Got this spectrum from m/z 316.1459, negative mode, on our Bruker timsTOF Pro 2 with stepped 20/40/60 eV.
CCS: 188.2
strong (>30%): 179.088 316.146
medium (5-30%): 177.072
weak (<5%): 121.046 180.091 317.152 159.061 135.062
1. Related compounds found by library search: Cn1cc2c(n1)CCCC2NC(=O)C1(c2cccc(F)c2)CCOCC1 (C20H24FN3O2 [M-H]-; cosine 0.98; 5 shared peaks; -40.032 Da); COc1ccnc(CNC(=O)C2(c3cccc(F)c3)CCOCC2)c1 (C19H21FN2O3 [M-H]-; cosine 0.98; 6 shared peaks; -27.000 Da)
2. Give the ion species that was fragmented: [M-H]-
3. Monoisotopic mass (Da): 317.1540
4. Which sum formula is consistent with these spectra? C17H20FN3O2
5. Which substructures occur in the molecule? amide; benzene ring; pyrazole; aryl fluoride
6. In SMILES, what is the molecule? CCn1cc(NC(=O)C2(c3cccc(F)c3)CCOCC2)cn1
